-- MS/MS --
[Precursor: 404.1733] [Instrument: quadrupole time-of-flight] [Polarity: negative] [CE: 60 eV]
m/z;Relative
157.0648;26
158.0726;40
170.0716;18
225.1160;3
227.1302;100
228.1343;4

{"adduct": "[M-H]-", "neutral_mass": "405.1801", "precursor_ion": "C22H22N5O3-", "formula": "C22H23N5O3", "rdbe": "14", "smiles": "O=C(NCc1ccc2c(c1)OCO2)N1CCCC(c2n[nH]c(-c3ccccc3)n2)C1"}
